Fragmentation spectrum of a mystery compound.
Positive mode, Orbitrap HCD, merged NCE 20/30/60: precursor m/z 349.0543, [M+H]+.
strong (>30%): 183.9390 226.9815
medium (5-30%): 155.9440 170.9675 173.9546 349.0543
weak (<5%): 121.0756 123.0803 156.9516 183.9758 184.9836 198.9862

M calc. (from [M+H]+): 349.0543 - 1.0073 = 348.0470 Da
Allowing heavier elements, C16H17BrN2O2 fits at -0.9 ppm (RDBE 9).
Consistent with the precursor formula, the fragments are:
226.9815 C8H8BrN2O+, loss of C8H10O
198.9862 C7H8BrN2+, loss of C9H10O2
183.9390 C6H3BrNO+, loss of C10H15NO
155.9440 C5H3BrN+, loss of C11H15NO2
Give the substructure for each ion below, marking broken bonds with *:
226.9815 *CCNC(=O)c1cncc(Br)c1
183.9390 *C(=O)c1cncc(Br)c1
155.9440 *c1cncc(Br)c1
Structure: c1(C)ccc(OCCNC(=O)c2cncc(Br)c2)cc1C (C16H17BrN2O2).
